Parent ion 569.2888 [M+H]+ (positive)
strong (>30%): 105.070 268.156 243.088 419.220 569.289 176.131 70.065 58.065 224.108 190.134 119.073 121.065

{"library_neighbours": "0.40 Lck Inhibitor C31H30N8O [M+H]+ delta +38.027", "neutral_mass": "568.2798", "formula": "C32H36N6O4", "groups": "methoxy, tertiary amine, aniline nitrogen, carbamate, benzene ring, piperazine, pyrimidine", "smiles": "COc1ccc(N(C(=O)Oc2c(C)cccc2C)c2ccnc(Nc3ccc(N4CCN(C)CC4)cc3)n2)c(OC)c1", "name": "WH-4-023", "instrument": "Orbitrap ID-X", "collision_energy": "NCE 20/45/60 merged"}
